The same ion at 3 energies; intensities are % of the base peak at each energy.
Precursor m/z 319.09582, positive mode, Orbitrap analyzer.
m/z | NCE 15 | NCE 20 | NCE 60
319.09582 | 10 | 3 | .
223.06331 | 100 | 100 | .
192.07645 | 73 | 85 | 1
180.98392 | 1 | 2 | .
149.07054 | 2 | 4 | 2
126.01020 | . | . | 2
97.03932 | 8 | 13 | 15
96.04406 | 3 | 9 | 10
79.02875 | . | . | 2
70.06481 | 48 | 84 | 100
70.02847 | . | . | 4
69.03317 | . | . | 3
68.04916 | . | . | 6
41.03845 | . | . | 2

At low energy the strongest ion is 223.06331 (C11H12ClN2O+), but at high energy 70.06481 (C4H8N+) outgrows it.
1. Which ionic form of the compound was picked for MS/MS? [M+H]+
2. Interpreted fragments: 223.06331 C11H12ClN2O+; 192.07645 C9H10N3O2+; 97.03932 C4H5N2O+; 96.04406 C5H6NO+; 70.06481 C4H8N+
3. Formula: C15H15ClN4O2
4. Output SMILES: O=C(Nc1ccc(Cl)cc1)N1CCC(Oc2ccncn2)C1
